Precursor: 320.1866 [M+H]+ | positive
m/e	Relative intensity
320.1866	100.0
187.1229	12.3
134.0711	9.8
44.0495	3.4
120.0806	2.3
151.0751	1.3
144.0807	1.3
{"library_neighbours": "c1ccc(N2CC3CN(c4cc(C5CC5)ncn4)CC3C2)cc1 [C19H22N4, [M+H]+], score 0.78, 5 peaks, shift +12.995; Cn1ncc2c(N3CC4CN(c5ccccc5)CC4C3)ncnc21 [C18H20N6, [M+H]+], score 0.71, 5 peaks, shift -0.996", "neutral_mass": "319.1797", "formula": "C19H21N5", "smiles": "Cc1cc(N2CCN(c3nccc4ccccc34)CC2)nc(C)n1", "instrument": "Orbitrap ID-X", "collision_energy": "20% (normalized)"}
